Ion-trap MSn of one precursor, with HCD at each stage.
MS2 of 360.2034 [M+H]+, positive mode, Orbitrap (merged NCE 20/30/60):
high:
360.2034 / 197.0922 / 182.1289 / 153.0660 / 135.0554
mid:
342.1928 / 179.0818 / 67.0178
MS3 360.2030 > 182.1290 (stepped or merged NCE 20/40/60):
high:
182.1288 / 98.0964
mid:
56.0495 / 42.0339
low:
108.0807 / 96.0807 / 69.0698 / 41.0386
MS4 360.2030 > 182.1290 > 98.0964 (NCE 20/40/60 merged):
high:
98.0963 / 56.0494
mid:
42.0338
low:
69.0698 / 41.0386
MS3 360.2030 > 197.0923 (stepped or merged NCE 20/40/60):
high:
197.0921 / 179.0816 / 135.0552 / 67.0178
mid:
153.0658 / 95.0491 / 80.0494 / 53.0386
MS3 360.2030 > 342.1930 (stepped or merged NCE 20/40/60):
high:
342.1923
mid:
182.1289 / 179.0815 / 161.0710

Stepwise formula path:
C18H26N5O3+ -(C9H10N2O2)-> C9H16N3O+ -(C3H4N2O)-> C6H12N+
C18H26N5O3+ -(H2O)-> C18H24N5O2+
Q: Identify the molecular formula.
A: C18H25N5O3
Q: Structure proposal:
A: Cc1noc(C2(C)CCN(C(=O)c3n[nH]c4c3CC(C)OC4C)CC2)n1
